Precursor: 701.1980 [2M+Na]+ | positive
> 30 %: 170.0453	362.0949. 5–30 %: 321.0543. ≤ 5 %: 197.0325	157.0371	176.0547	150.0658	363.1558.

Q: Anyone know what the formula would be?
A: C18H17N3O2S
Q: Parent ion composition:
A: C36H34N6NaO4S2+
Q: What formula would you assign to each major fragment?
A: 197.0325 C9H6N2NaO2+, 157.0371 C7H6N2NaO+
Q: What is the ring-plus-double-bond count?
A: 12
Q: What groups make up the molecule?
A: amide; nitrile; thioether; benzene ring; pyridine
Q: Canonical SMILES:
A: C=CCSc1ccccc1NC(=O)Cn1ccc(C)c(C#N)c1=O
Q: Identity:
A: 2-(3-cyano-4-methyl-2-oxo-1,2-dihydropyridin-1-yl)-N-[2-(prop-2-en-1-ylsulfanyl)phenyl]acetamide
Q: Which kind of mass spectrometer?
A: Bruker timsTOF Pro 2
Q: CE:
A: 60 eV
Q: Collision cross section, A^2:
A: 245.8
